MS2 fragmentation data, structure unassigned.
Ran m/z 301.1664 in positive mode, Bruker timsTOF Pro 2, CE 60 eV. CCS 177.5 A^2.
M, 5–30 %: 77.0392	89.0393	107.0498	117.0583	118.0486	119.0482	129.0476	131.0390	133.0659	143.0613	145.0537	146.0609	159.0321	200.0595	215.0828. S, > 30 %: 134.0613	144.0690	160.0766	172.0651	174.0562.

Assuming [M+H]+, subtracting the adduct gives 301.1664 - 1.0073 = 300.1591 Da for the neutral.
How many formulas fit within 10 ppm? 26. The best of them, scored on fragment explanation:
C16H20N4O2 +1.7 ppm, 97%
C11H21ClN8 +4.5 ppm, 77%
C9H17FN10O +6.8 ppm, 66%
Fragment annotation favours C16H20N4O2, with a +1.7 ppm error and RDBE of 9.
Key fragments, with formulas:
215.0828 C12H11N2O2+, loss of C4H10N2
200.0595 C11H8N2O2+, loss of C5H13N2
172.0651 C10H8N2O+, loss of C6H13N2O
145.0537 C7H5N4+, loss of C9H16O2
144.0690 C9H8N2+, loss of C7H13N2O2
143.0613 C9H7N2+, loss of C7H14N2O2
107.0498 C7H7O+, loss of C9H14N4O
89.0393 C7H5+, loss of C9H16N4O2
77.0392 C6H5+, loss of C10H16N4O2; phenyl
Parts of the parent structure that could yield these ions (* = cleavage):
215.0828 *C(=O)c1nc(-c2cccc(OC)c2)[nH]c1C
107.0498 *c1cccc(OC)c1
77.0392 *c1cccc(*)c1
Formula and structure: C16H20N4O2; COc1cccc(-c2nc(C(=O)N3CCNCC3)c(C)[nH]2)c1
